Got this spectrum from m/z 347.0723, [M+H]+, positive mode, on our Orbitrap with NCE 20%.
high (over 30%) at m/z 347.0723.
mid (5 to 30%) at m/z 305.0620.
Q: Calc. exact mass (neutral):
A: 346.0655
Q: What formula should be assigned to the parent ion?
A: C16H16ClN4OS+
Q: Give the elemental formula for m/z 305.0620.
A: C14H14ClN4S+
Q: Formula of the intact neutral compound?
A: C16H15ClN4OS
Q: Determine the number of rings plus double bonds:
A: 11
Q: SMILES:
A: CC(=O)CSc1nnc(C)c2c(C)n(-c3ccccc3Cl)nc12
